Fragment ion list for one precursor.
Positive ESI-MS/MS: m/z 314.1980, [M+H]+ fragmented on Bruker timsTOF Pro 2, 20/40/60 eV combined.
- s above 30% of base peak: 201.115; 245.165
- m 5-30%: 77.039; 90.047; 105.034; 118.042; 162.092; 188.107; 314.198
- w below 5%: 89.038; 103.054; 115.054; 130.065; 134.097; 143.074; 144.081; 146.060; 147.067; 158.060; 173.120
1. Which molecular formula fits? C17H23N5O
2. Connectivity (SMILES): CN(C)Cc1ccc(C(=O)N2CCCC2Cn2ccnn2)cc1
